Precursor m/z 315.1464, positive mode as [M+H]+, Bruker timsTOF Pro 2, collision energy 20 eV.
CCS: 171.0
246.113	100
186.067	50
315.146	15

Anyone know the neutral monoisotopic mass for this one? 314.1379
Molecular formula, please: C16H18N4O3
Write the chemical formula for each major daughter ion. 246.113 C14H16NO3+; 186.067 C10H8N3O+
Give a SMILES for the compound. O=C(O)C1CCCN(C(=O)c2ccccc2Cn2cncn2)C1
